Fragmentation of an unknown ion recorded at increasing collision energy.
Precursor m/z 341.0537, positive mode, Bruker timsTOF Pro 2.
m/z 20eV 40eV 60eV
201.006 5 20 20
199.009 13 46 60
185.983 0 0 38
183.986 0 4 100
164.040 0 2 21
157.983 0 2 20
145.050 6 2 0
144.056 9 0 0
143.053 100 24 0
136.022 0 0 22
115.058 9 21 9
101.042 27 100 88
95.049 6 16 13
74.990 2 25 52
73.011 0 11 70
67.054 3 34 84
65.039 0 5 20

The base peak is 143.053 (C7H11OS+) when the collision energy is low and 183.986 (C10H2NOS+) when it is high.
Q: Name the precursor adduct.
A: [M+H]+
Q: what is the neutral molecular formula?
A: C15H17ClN2OS2
Q: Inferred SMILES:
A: CSCC1(CC(=O)N(C)c2nc3cc(Cl)ccc3s2)CC1
